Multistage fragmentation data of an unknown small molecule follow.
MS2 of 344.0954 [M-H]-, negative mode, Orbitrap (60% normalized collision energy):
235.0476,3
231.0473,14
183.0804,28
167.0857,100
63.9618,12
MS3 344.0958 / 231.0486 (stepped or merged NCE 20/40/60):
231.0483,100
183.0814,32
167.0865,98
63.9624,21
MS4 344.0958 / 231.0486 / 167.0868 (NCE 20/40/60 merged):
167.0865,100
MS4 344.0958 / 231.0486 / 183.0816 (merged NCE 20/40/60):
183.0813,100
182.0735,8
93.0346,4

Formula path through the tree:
C18H18NO4S-, minus C5H7NO2 gives C13H11O2S-, minus O2S gives C13H11-
C18H18NO4S-, minus C5H7NO2 gives C13H11O2S-, minus OS gives C13H11O-
What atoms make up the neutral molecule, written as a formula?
C18H19NO4S
Library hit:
((4'-methyl-[1,1'-biphenyl]-4-yl)sulfonyl)proline
Predicted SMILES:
c1cc(-c2ccc(C)cc2)ccc1S(=O)(=O)N1CCCC1C(=O)O
